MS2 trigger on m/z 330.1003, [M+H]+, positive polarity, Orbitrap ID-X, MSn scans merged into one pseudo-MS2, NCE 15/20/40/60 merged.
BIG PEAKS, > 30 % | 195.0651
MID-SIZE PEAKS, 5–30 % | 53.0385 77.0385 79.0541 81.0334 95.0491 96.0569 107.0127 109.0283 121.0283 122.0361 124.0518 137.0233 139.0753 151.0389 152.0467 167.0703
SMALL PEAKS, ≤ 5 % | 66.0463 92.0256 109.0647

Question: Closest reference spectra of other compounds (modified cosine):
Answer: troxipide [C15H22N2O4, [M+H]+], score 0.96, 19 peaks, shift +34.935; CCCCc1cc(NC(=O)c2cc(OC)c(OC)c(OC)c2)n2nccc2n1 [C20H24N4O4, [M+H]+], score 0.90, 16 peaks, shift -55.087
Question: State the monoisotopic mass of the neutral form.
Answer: 329.0933
Question: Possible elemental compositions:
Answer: C16H16N3O3P (+0.3 ppm), C14H19NO6S (-0.9 ppm), C12H16ClF4N3O (+3.7 ppm), C11H16F4N3O2P (+4.2 ppm), C10H13ClFN9O (+4.4 ppm); 28 CHNOPSFCl formulas within 5 ppm
Question: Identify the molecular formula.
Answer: C14H19NO6S
Question: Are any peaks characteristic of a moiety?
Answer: 77.0385 = phenyl
Question: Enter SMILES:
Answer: COc1cc(C(=O)NC2CCS(=O)(=O)C2)cc(OC)c1OC
